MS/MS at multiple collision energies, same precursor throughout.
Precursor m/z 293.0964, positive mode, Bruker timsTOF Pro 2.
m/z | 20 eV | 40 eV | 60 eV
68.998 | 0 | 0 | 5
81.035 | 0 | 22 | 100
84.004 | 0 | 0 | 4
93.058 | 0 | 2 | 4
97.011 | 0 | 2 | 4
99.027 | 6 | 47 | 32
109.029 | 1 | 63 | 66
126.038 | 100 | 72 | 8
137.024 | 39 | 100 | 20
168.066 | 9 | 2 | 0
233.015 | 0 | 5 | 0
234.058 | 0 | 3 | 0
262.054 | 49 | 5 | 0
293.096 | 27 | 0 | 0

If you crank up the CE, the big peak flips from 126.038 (C6H8NS+) to 81.035 (C5H5O+).
1. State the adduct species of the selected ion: [M+H]+
2. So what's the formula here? C14H16N2O3S
3. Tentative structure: C(C)c1cnc(CN(C)C(=O)c2cc(O)cc(O)c2)s1
4. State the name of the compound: N-[(5-ethyl-1,3-thiazol-2-yl)methyl]-3,5-dihydroxy-N-methylbenzamide
